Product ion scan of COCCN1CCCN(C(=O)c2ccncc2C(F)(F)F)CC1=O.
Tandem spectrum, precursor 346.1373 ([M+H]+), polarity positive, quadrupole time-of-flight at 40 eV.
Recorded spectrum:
high: 140.095 [C7H12N2O+]	174.016 [C7H3F3NO+]	314.111 [C14H15F3N3O2+]. mid: 82.065 [C5H8N+]	102.092 [C5H12NO+]	114.092 [C6H12NO+]	139.087 [C7H11N2O+]	146.021 [C6H3F3N+]	148.037 [C6H5F3N+]	183.037 [C8H5F2N2O+]	231.075 [C10H10F3N2O+]. low: 70.065 [C4H8N+]	84.080 [C5H10N+]	125.071 [C6H9N2O+]	177.046 [C9H6FN2O+]	245.090 [C11H12F3N2O+].
Collision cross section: 170.2
